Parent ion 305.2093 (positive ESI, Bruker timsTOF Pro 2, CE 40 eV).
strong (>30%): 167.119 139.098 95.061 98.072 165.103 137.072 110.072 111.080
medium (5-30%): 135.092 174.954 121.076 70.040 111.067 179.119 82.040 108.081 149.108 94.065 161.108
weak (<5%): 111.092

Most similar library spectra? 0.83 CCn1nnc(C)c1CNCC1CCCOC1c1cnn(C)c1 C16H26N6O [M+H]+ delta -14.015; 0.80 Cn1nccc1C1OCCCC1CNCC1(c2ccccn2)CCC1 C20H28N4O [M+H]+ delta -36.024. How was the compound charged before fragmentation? [M+H]+. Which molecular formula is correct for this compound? C15H24N6O. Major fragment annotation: 167.119 C9H15N2O+; 165.103 C9H13N2O+; 139.098 C6H11N4+; 98.072 C4H8N3+; 95.061 C5H7N2+. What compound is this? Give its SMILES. CCn1nncc1CNCC1CCCOC1c1cnn(C)c1.
